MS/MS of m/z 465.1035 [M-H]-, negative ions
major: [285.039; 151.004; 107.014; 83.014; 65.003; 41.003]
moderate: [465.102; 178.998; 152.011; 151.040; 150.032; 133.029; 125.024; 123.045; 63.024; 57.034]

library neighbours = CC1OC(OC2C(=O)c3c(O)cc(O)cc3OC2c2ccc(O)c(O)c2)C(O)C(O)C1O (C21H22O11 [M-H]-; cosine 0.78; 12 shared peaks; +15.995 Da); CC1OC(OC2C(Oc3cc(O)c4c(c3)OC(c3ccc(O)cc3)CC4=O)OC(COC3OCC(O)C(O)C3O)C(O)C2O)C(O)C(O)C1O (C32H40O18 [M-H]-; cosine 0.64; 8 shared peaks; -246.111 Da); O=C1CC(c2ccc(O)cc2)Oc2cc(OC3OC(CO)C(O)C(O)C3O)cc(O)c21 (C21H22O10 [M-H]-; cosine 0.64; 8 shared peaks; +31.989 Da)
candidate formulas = C21H22O12 (-0.8 ppm), C15H27Cl2F2N4O4P (-1.6 ppm), C25H21Cl2FN4 (-4.2 ppm); 198 CHNOPSFCl formulas within 5 ppm
formula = C21H22O12
fragments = 285.039 C15H9O6-, 151.040 C8H7O3-, 151.004 C7H3O4-, 133.029 C8H5O2-, 107.014 C6H3O2-, 83.014 C4H3O2-, 65.003 C4HO-, 41.003 C2HO-
smiles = O=C1c2c(O)cc(O)cc2OC(c2ccc(O)c(O)c2)C1OC1OC(CO)C(O)C(O)C1O
name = Taxifolin-3-glucoside
reported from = Tamarix senegalensis, Tamarix nilotica, among others
instrument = Orbitrap ID-X, MSn scans merged into one pseudo-MS2
collision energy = NCE 20/30/40/60 merged
